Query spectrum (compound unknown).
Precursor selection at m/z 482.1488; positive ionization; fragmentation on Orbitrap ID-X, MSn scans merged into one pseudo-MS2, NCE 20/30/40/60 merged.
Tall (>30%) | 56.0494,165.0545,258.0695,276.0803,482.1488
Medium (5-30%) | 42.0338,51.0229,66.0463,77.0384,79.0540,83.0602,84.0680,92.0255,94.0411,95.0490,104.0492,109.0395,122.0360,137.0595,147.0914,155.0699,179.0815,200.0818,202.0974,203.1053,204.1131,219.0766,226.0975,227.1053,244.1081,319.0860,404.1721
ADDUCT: [M+H]+
FORMULA: C23H23N5O5S
SMILES: COc1ccc(-c2nnc(SCC(=O)Nc3c(C)n(C)n(-c4ccccc4)c3=O)o2)cc1OC
